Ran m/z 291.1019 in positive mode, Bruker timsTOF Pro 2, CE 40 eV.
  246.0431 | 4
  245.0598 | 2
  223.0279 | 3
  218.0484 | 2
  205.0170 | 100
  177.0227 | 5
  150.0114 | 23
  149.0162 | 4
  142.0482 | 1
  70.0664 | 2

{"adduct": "[M+H]+", "candidate_formulas": "C11H16ClFN4O2 (+0.1 ppm), C14H15ClN4O (+4.1 ppm), C8H16F2N2O7 (+7.1 ppm); 44 CHNOPSFCl formulas within 10 ppm", "formula": "C14H15ClN4O", "precursor_ion": "C14H16ClN4O+", "smiles": "NC1CCN(C(=O)c2cc(-c3ccc(Cl)cc3)n[nH]2)C1", "name": "(3R)-1-[3-(4-chlorophenyl)-1H-pyrazole-5-carbonyl]pyrrolidin-3-amine"}
